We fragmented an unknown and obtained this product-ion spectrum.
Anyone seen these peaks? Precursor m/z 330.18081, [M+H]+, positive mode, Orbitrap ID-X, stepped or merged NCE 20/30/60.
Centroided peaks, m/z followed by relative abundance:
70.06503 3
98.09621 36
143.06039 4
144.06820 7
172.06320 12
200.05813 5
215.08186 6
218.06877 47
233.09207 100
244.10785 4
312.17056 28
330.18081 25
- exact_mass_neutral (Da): 329.1739
- Precursor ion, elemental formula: C18H24N3O3+
- Assign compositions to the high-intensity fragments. 312.17056 C18H22N3O2+; 244.10785 C13H14N3O2+; 215.08186 C12H11N2O2+; 200.05813 C11H8N2O2+; 172.06320 C10H8N2O+; 144.06820 C9H8N2+; 143.06039 C9H7N2+; 98.09621 C6H12N+
- Which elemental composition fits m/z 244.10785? C13H14N3O2+
- Neutral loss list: H2O (water) to 312.17056
- Hallmark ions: 70.06503 = pyrrolinium (proline/pyrrolidine immonium)
- Neutral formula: C18H23N3O3
- Count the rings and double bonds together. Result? 9
- What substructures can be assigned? amide, alcohol, methoxy, benzene ring, pyrrolidine, imidazole
- Annotation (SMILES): C1(C)(CO)CCCN1C(=O)c1cn(-c2cc(C)ccc2OC)cn1
